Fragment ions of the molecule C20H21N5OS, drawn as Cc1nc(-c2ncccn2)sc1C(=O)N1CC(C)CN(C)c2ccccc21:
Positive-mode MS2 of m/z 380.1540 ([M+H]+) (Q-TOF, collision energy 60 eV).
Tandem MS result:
over 30%: [106.0406,133.0769 [C8H9N2+],161.0719 [C9H9N2O+],176.0288 [C8H6N3S+],204.0235 [C9H6N3OS+]]
5 to 30%: [70.9954,92.0501 [C6H6N+],119.0609 [C7H7N2+],123.0022 [C5H3N2S+],131.0625,136.0098 [C6H4N2S+],147.0924 [C9H11N2+],149.0717 [C8H9N2O+],159.0935,178.0440 [C8H8N3S+]]
up to 5%: [118.0533 [C7H6N2+],145.0769 [C9H9N2+],146.0849 [C9H10N2+],191.0525,206.0390 [C9H8N3OS+]]
